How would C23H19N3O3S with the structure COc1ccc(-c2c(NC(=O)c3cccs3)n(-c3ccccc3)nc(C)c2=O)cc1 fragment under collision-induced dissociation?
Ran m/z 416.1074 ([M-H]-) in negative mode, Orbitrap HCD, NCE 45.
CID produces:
M/Z,intensity,Annotation
82.995,0.46,C4H3S-
130.029,0.05,
132.021,0.04,
207.068,1.00,
222.091,0.10,
241.019,0.29,
256.043,0.14,
401.083,0.14,C22H15N3O3S-
416.107,0.08,C23H18N3O3S-
